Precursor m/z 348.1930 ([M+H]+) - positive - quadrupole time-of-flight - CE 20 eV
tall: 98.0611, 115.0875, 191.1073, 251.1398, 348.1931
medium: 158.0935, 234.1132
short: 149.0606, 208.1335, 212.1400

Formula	C18H25N3O4
Groups	lactam; urea; benzene ring
Smiles	CN1CC(NC(=O)NCC(C)(C)c2ccc3c(c2)OCCO3)CC1=O
Name	1-[2-(2,3-dihydro-1,4-benzodioxin-6-yl)-2-methylpropyl]-3-[(3S)-1-methyl-5-oxopyrrolidin-3-yl]urea
